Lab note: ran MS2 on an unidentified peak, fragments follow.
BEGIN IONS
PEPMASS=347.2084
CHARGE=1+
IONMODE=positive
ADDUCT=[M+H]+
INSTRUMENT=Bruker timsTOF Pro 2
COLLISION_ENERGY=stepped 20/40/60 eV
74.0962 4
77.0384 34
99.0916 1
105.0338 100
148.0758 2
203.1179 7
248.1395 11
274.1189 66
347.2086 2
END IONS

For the [M+H]+ case the neutral comes to 347.2084 - 1.0073 = 346.2011 Da.
Filtering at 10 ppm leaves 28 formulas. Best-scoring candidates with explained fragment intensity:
C11H26N10OS -0.2 ppm, 97%
C18H26N4O3 +1.8 ppm, 100%
C11H23FN10O2 +6.3 ppm, 100%
C14H22N10O +9.6 ppm, 100%
Fragment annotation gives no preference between C18H26N4O3 and C14H22N10O; C18H26N4O3 is the formula (+1.8 ppm, RDBE 8).
Fragment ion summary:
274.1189 C14H16N3O3+, loss of C4H11N
248.1395 C13H18N3O2+, loss of C5H9NO
203.1179 C12H15N2O+, loss of C6H12N2O2
105.0338 C7H5O+, loss of C11H22N4O2; benzoyl
77.0384 C6H5+, loss of C12H22N4O3; phenyl
It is 1-[2-(4-benzoylpiperazin-1-yl)acetyl]-3-tert-butylurea, C18H26N4O3; SMILES string CC(C)(C)NC(=O)NC(=O)CN1CCN(C(=O)c2ccccc2)CC1.
